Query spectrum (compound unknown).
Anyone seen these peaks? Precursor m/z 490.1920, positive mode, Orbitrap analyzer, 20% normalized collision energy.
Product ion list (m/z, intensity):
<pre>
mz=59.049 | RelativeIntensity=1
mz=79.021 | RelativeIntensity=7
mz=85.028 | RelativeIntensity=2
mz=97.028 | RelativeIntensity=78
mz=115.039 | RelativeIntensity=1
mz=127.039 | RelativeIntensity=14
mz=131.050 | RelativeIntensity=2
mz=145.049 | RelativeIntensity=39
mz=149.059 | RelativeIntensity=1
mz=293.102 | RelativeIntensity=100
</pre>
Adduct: [M+NH4]+
So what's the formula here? C21H28O12
Candidate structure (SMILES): O=C(C=Cc1ccccc1)OC1C(CO)OC(CO)(OC2OC(CO)C(O)C(O)C2O)C1O
